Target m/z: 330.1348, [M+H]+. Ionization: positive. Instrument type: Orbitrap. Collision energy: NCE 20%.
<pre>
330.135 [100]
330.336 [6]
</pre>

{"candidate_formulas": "C19H15N5O (-0.4 ppm), C11H19N7O3S (+1.6 ppm), C14H15F4N5 (+3.5 ppm), C18H19NO5 (+3.6 ppm); 22 CHNOPSFCl formulas within 5 ppm", "formula": "C19H15N5O", "rdbe": "15"}
